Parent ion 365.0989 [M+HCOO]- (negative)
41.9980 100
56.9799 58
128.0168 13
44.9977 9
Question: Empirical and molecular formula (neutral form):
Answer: C13H18F2N2O3S
Question: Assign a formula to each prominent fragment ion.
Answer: 41.9980 CNO-
Question: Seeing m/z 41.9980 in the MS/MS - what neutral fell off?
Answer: C13H19F2NO4S
Question: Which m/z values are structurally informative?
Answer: 41.9980 = cyanate
Question: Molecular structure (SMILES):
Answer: COCc1ncc(C(=O)NCC2(O)CCC(F)(F)CC2)s1
Question: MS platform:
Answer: Orbitrap ID-X
Question: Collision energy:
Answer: 60% (normalized)
